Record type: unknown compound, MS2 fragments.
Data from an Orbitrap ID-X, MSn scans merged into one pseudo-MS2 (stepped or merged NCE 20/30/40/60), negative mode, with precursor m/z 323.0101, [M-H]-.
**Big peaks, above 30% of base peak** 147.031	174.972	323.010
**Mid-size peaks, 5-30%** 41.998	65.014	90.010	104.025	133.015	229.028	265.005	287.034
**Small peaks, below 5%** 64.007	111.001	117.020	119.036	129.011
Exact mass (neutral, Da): 324.0181. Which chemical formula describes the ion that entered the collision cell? C13H9Cl2N4O2-. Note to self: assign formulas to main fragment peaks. 174.972 C7H5Cl2O-, 147.031 C6H3N4O-, 41.998 CNO-. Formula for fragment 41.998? CNO-. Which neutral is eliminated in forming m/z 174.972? C6H4N4O. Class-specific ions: 41.998 = cyanate. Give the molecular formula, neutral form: C13H10Cl2N4O2. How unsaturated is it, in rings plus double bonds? 10. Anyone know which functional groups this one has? amide, nitrile, benzene ring, pyrazole, aryl chloride. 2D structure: Cc1cc(Cl)cc(Cl)c1OCC(=O)Nc1[nH]ncc1C#N. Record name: N-(4-cyano-1H-pyrazol-5-yl)-2-(2,4-dichloro-6-methylphenoxy)acetamide.
